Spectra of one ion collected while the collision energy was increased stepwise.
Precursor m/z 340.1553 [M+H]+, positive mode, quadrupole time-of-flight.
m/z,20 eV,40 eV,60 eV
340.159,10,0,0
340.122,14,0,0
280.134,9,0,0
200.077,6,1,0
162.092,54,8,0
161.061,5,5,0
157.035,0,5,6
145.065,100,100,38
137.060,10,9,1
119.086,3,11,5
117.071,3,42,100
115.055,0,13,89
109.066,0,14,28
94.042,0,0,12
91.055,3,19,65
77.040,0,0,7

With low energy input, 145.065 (C10H9O+) is the prominent product ion; with high energy input, 117.071 (C9H9+) is.
Q: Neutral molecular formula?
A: C20H21NO4
Q: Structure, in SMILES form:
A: C(=O)(NC(CC(=O)O)c1cccc(OC)c1)c1cccc2c1CCC2
